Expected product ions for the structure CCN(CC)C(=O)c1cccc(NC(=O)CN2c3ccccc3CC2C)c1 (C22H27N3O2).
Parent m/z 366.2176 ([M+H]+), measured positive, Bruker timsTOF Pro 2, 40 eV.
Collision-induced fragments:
Weak [below 5%]: 117.0581 [C8H7N+]; 130.0658 [C9H8N+] | Medium [5-30%]: 118.0659 [C8H8N+]; 131.0738 [C9H9N+] | Strong [above 30% of base peak]: 146.0973 [C10H12N+]
